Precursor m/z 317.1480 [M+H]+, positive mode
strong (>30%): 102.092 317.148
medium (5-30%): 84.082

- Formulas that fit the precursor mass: C15H19F3N2O2 (+2.7 ppm), C10H26ClN4O3P (-7.5 ppm), C12H23F3N2O2S (-7.9 ppm); 42 CHNOPSFCl formulas within 10 ppm
- Neutral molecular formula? C15H19F3N2O2
- Composition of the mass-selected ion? C15H20F3N2O2+
- Substructures: alcohol; urea; benzene ring; pyrrolidine; trifluoromethyl
- Deduced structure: CC(NC(=O)N1CCCC1CO)c1ccc(C(F)(F)F)cc1
- Instrument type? Bruker timsTOF Pro 2
- Collision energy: 20 eV
- Collision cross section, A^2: 174.7
